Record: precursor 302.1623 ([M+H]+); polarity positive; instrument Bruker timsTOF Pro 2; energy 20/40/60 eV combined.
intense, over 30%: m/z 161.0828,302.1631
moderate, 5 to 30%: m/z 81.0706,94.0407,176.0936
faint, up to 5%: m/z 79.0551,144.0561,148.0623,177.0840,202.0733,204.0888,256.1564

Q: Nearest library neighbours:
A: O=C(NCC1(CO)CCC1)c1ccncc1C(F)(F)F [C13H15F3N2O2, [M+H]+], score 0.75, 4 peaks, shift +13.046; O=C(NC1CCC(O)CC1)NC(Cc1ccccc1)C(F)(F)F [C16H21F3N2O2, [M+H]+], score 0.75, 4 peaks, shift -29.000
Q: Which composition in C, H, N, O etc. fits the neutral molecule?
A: C15H19N5O2
Q: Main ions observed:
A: 204.0888 C9H10N5O+; 176.0936 C8H10N5+; 161.0828 C8H9N4+; 94.0407 C4H4N3+; 81.0706 C6H9+
Q: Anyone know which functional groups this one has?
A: pyrimidine
Q: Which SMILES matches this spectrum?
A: CC1(C)CCC(c2nc(-c3cnc(C4CC4)nc3N)no2)O1
